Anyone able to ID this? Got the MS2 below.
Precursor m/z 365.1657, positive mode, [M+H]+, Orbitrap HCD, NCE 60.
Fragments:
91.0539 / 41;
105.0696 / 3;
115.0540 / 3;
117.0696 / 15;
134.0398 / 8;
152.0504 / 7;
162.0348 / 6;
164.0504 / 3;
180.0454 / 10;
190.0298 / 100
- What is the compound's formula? C22H21FN2O2
- Assigned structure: CC1C(Cc2ccccc2)CCN1C(=O)c1cc(F)c2[nH]c(=O)ccc2c1
